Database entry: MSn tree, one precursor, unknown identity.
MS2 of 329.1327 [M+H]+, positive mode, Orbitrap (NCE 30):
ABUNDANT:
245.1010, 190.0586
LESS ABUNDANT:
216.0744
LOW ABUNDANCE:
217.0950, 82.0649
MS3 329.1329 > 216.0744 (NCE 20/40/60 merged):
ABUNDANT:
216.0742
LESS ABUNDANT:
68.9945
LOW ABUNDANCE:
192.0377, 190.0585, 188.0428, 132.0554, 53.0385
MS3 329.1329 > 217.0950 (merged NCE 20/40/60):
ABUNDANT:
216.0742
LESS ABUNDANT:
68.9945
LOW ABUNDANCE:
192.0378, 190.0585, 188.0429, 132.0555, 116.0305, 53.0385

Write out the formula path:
C13H16F3N6O+ -(C4H7N3O)-> C9H9F3N3+
Assigned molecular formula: C13H15F3N6O. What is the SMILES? n1nc(CN2CCN(c3ccc(C(F)(F)F)nn3)CC2)oc1C.
